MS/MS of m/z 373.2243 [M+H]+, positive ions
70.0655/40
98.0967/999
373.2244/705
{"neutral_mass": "372.2161", "formula": "C20H28N4O3", "precursor_ion": "C20H29N4O3+", "fragments": "98.0967 C6H12N+, 70.0655 C4H8N+", "smiles": "Cc1ccc(NC(=O)C2(C)CCNC2=O)cc1NC(=O)CN1CCCCC1", "instrument": "Bruker timsTOF Pro 2", "collision_energy": "stepped 20/40/60 eV", "ccs": "194.9"}
